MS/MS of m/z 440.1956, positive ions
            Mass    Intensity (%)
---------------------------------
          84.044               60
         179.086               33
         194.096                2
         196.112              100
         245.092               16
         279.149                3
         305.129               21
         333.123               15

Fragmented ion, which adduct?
[M+H]+
Formulas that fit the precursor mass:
C15H33F3N3O4PS (+0.4 ppm), C13H30N9O4PS (+0.9 ppm), C27H25N3O3 (-2.9 ppm), C21H39Cl2NS2 (-4.0 ppm); 75 CHNOPSFCl formulas within 5 ppm
Suggest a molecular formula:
C27H25N3O3
Which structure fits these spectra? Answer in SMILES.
Cc1cccc(N2C(=O)NC(CCC(=O)N3Cc4ccccc4-c4ccccc4C3)C2=O)c1
Instrument:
Orbitrap ID-X
Energy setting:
NCE 30
